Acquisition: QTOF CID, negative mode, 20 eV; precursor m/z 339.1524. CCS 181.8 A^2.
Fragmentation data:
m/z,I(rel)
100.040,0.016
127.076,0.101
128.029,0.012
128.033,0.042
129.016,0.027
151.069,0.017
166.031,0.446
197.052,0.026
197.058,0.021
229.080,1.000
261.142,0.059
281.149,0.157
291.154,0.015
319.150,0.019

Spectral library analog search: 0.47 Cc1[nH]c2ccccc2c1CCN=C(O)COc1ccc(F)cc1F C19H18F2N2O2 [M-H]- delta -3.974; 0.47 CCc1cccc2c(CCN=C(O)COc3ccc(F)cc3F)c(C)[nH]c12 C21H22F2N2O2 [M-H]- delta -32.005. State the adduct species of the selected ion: [M-H]-. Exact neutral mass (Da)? 340.1598. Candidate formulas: C17H22F2N2O3 (-0.5 ppm), C21H25O2P (+1.4 ppm), C10H19F3N8O2 (+4.0 ppm), C15H22ClFN6 (+5.4 ppm), C13H26F2N4S2 (+8.8 ppm); 45 CHNOPSFCl formulas within 10 ppm. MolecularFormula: C17H22F2N2O3. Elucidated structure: O=C(COc1cc(F)ccc1F)NCCNC(=O)C1CCCCC1.
